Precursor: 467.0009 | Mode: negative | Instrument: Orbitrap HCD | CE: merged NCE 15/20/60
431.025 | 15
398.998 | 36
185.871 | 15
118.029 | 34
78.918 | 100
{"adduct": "[M+Cl]-", "neutral_mass": "432.0321", "formula": "C19H17BrN2O5", "precursor_ion": "C19H17BrClN2O5-", "fragments": "431.025 C19H16BrN2O5-; 398.998 C18H12BrN2O4-; 78.918 Br-", "rdbe": "12", "groups": "amide; methoxy; carbamate; benzene ring; aryl bromide", "smiles": "COC(=O)N1CCc2ccc(Br)cc2C1C(=O)Nc1ccc2c(c1)OCO2"}
